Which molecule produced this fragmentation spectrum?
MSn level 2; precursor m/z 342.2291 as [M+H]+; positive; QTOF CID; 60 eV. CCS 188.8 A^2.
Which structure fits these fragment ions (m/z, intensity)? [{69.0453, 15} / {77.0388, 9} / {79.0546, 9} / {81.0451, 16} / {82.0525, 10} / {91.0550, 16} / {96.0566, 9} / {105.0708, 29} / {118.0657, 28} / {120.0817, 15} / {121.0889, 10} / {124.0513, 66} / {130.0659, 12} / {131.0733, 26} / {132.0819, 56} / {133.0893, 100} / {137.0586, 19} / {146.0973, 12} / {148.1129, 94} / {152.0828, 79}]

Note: [M+H]+ assumed; M = 342.2291 - 1.0073 = 341.2218 Da.
19 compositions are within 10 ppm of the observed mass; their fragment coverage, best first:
C19H27N5O +0.8 ppm, 100%
C16H28FN5O2 -2.6 ppm, 98%
C17H32N3O2P -4.1 ppm, 98%
C16H31N5OS -9.1 ppm, 98%
The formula C19H27N5O best accounts for the observed fragments, at +0.8 ppm and RDBE 9.
Sub-formulas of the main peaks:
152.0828 C7H10N3O+, loss of C12H18N2
148.1129 C10H14N+, loss of C9H14N4O
133.0893 C9H11N+, loss of C10H17N4O
132.0819 C9H10N+, loss of C10H18N4O
124.0513 C5H6N3O+, loss of C14H22N2
It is 4-(2,5-dimethylphenyl)-N-(3-ethyl-1-methyl-1H-pyrazol-4-yl)piperazine-1-carboxamide, C19H27N5O; SMILES string N(C(=O)N1CCN(c2cc(C)ccc2C)CC1)c1cn(C)nc1CC.
